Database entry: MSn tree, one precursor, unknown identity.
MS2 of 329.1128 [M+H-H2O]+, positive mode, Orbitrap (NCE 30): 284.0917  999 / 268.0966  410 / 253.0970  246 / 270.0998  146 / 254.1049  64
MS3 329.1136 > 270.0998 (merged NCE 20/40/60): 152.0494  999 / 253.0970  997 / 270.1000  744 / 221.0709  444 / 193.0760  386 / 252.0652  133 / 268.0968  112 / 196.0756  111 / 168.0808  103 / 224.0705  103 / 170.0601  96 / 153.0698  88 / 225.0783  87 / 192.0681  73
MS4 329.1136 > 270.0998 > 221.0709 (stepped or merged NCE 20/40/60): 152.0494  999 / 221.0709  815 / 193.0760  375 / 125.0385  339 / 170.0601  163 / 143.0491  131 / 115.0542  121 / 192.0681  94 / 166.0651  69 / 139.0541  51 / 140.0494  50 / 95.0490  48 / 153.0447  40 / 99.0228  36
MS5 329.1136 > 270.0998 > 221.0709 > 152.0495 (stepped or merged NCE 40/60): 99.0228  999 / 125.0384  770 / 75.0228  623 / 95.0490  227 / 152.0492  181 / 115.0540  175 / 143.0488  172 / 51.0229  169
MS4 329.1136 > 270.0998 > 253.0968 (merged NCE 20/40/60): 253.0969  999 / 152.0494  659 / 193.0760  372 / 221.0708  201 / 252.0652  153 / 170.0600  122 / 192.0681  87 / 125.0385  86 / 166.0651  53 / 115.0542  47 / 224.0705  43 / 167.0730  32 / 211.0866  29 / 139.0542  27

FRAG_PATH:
C17H17N2O5+ -(C2H3O2)-> C15H14N2O3+ -(CH5O2)-> C14H9N2O+
C17H17N2O5+ -(C2H3O2)-> C15H14N2O3+ -(HO)-> C15H13N2O2+
- What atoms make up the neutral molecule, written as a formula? C17H18N2O6
- Assign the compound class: Organoheterocyclic compounds > Pyridines and derivatives > Hydropyridines
- Structure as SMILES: COC(=O)C1=C(C)NC(C)=C(C(=O)OC)C1c1ccccc1[N+](=O)[O-]
- Title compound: nifedipine
